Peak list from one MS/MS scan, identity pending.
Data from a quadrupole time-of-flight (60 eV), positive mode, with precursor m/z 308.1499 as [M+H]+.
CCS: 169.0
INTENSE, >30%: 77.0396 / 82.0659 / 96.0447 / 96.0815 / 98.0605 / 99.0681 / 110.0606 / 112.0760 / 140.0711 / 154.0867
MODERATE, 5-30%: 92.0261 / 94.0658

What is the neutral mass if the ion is [M+H]+? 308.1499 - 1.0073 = 307.1426 Da.
Neutral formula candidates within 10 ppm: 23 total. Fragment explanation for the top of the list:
C9H21N7O3S -0.1 ppm, 100%
C16H21NO5 +2.1 ppm, 100%
C10H22N5O4P +5.5 ppm, 100%
C14H18FN5O2 -6.0 ppm, 100%
C9H18FN7O4 +7.1 ppm, 100%
Parsimony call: C16H21NO5 (+2.1 ppm, RDBE 7) beats C9H21N7O3S, which covers the fragments equally but needs more heteroatom kinds.
Fragment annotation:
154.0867 C8H12NO2+, loss of C8H10O3
140.0711 C7H10NO2+, loss of C9H12O3
112.0760 C6H10NO+, loss of C10H12O4
110.0606 C6H8NO+, loss of C10H14O4
98.0605 C5H8NO+, loss of C11H14O4
82.0659 C5H8N+, loss of C11H14O5
77.0396 C6H5+, loss of C10H17NO5; phenyl
Solution: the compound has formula C16H21NO5 and SMILES COc1ccc(OCC(=O)N2CCOCC23CCOC3)cc1.
